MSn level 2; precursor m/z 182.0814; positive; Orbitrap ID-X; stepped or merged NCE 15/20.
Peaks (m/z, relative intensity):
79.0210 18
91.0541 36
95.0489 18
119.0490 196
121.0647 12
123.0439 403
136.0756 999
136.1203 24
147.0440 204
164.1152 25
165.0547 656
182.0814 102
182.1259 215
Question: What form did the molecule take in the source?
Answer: [M+H]+
Question: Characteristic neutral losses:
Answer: H3N (ammonia) to 165.0547; CH2O2 (formic acid (or H2O + CO)) to 136.0756
Question: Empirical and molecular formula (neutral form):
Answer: C9H11NO3
Question: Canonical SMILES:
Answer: NC(Cc1ccc(O)cc1)C(=O)O
Question: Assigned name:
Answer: D-tyrosine
Question: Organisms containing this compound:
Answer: Caenorhabditis elegans, Vicia faba, among others
